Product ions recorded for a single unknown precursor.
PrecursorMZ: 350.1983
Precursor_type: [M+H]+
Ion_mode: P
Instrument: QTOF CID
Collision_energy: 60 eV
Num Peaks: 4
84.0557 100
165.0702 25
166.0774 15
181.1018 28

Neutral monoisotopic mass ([M+H]+): 350.1983 - 1.0073 = 349.1910 Da
29 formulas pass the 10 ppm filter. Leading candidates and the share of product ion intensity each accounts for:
C17H24FN5O2 -1.1 ppm, 85%
C20H23N5O +2.2 ppm, 100%
C12H27N7O3S +4.1 ppm, 100%
Result: C20H23N5O (+2.2 ppm, RDBE 12). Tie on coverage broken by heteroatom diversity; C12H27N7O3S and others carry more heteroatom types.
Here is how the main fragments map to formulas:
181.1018 C14H13+, loss of C6H11N5O
166.0774 C13H10+, loss of C7H14N5O
165.0702 C13H9+, loss of C7H15N5O
84.0557 C3H6N3+, loss of C17H18N2O
Parts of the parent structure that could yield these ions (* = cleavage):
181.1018 *Cc1ccc(-c2cccc(C)c2)cc1
166.0774 *c1ccc(-c2cccc(C)c2)cc1
165.0702 *c1ccc(-c2cccc(C)c2)cc1
84.0557 *c1ncnn1C
All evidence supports C20H23N5O with the connectivity Cc1cccc(-c2ccc(CNC(=O)N(C)Cc3ncnn3C)cc2)c1.
